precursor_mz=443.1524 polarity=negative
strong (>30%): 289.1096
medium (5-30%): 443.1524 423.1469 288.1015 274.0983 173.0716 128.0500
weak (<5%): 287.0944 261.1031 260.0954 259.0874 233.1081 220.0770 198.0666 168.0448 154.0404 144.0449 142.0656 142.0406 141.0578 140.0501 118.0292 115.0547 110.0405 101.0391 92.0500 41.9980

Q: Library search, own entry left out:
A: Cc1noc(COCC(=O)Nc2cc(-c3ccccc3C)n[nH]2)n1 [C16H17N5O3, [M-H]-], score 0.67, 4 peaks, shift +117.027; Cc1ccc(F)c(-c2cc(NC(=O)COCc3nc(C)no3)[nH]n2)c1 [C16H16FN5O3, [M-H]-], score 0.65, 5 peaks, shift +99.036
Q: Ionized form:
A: [M-H]-
Q: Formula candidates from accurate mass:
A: C25H21FN4O3 (-0.2 ppm), C18H26F5N2O3P (-1.0 ppm), C16H24N6O9 (-1.8 ppm), C11H28Cl2F2N8O4 (+4.1 ppm); 115 CHNOPSFCl formulas within 5 ppm
Q: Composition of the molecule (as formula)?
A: C25H21FN4O3
Q: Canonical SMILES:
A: COc1cccc(C(=O)NN=C(c2ccccc2F)c2c(C)[nH]n(-c3ccccc3)c2=O)c1
Q: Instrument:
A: Orbitrap ID-X
Q: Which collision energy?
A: stepped or merged NCE 20/30/60
